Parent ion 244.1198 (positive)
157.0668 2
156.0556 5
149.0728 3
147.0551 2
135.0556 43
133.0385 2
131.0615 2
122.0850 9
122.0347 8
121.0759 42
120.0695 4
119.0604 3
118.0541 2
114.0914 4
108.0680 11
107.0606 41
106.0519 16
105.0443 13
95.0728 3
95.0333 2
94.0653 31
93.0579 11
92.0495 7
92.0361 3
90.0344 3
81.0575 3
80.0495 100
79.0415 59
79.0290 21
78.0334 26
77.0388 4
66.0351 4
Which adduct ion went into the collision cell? [M+H]+. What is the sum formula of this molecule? C12H13N5O. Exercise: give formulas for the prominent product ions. 135.0556 C7H7N2O+; 121.0759 C7H9N2+; 107.0606 C6H7N2+; 80.0495 C5H6N+; 79.0415 C5H5N+. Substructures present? amide, pyridine. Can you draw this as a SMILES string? CN(C)c1ccc(C(=O)Nc2cnccn2)cn1. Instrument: Bruker timsTOF Pro 2. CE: 60 eV. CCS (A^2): 158.8.
